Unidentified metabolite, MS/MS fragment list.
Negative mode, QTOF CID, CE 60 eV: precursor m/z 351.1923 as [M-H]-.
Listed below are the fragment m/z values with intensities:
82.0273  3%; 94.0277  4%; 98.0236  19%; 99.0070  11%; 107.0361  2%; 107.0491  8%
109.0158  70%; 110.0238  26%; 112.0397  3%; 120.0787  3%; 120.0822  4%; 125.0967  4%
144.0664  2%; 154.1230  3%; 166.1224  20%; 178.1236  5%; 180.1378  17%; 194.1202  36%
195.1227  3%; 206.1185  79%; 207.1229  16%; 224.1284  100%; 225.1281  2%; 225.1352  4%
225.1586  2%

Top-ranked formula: C18H28N2O5. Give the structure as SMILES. CC1CCC(N2CC(C(=O)N3CCOC(CC(=O)O)C3)CC2=O)CC1. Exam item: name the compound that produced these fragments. 2-{4-[1-(4-methylcyclohexyl)-5-oxopyrrolidine-3-carbonyl]morpholin-2-yl}acetic acid.
